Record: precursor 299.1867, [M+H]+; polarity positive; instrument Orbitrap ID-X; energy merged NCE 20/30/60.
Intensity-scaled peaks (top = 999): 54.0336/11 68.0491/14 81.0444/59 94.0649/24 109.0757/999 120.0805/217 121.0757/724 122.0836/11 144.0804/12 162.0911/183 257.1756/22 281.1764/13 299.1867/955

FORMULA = C17H22N4O
SMILES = CC(=O)Nc1cccc(C(C)NCc2cnc3n2CCC3)c1
